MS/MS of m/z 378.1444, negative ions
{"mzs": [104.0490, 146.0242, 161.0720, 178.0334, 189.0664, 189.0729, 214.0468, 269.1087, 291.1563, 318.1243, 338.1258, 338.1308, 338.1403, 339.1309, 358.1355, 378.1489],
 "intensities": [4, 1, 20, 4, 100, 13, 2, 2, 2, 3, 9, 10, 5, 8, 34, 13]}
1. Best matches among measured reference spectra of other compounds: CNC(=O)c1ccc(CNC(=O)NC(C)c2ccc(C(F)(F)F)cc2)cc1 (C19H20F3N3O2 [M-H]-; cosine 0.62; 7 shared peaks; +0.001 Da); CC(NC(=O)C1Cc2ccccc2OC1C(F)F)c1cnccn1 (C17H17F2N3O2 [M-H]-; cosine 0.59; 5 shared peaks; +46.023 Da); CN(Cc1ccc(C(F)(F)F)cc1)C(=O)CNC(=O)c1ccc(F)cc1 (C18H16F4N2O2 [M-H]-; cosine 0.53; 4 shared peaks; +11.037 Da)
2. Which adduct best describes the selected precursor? [M-H]-
3. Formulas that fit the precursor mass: C14H18FN9O3 (0.0 ppm), C11H27FN3O8P (-0.8 ppm), C19H20F3N3O2 (+2.4 ppm), C9H27ClFN9S2 (+3.5 ppm), C16H24F3N3O2S (-6.5 ppm); 93 CHNOPSFCl formulas within 10 ppm
4. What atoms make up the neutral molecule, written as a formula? C19H20F3N3O2
5. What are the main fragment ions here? 338.1308 C19H17FN3O2-; 161.0720 C9H9N2O-
6. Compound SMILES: CNC(=O)c1cccc(CNC(=O)NC(C)c2ccc(C(F)(F)F)cc2)c1
7. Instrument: Bruker timsTOF Pro 2
8. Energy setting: 20 eV
9. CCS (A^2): 185.8
